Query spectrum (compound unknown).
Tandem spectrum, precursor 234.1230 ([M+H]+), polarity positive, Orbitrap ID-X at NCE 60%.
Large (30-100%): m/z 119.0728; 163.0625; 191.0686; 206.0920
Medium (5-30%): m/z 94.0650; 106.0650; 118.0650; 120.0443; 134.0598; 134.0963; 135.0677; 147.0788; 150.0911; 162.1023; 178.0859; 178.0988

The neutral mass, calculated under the [M+H]+ assumption, is 234.1230 - 1.0073 = 233.1157 Da.
Formula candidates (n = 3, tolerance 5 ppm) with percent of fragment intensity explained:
C7H16ClN7 +0.7 ppm, 1%
C7H15F4N3O +2.6 ppm, 0%
C12H15N3O2 -3.0 ppm, 100%
Since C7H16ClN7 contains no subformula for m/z 147.0788, and C12H15N3O2 yields C8H9N3+, the latter is preferred.
Highest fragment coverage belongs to C12H15N3O2, which deviates by -3.0 ppm and has RDBE 7.
Subformula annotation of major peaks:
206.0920 C10H12N3O2+, loss of ethylene (C2H4)
191.0686 C9H9N3O2+, loss of C3H7
162.1023 C9H12N3+, loss of C3H4O2
147.0788 C8H9N3+, loss of C4H7O2
The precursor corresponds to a C12H15N3O2 species with structure CCc1cc(C(=O)O)c2c(C)nn(CC)c2n1.
